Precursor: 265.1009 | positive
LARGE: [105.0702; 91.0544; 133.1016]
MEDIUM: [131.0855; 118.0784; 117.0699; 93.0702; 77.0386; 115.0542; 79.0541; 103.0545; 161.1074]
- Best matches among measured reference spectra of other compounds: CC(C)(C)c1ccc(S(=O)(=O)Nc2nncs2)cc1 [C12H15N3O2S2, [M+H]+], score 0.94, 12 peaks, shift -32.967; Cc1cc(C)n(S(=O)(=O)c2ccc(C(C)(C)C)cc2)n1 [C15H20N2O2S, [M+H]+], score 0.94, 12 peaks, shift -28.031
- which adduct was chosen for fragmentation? [M+H]+
- Which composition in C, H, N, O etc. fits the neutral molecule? C13H16N2O2S
- Enter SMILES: CC(C)(C)c1ccc(S(=O)(=O)n2cccn2)cc1
- Instrument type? Bruker timsTOF Pro 2
- Which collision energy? 40 eV
- CCS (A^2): 160.6
